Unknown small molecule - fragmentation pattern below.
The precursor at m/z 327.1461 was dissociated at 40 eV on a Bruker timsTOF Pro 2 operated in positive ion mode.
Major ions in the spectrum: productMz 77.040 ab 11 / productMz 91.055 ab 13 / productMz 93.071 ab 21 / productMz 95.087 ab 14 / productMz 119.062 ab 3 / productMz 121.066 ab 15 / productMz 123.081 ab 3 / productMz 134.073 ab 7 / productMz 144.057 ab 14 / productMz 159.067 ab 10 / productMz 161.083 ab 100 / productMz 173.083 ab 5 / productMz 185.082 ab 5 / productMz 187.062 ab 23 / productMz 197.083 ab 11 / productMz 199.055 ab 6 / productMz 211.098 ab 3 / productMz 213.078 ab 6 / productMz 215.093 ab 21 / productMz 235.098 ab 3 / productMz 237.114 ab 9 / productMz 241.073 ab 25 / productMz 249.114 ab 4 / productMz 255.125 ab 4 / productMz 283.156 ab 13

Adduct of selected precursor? [M+H]+
Chemical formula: C17H18N4O3
Can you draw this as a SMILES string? O=C(O)C1(C(=O)Nc2cccc(-c3nnc[nH]3)c2)CC2(CCC2)C1
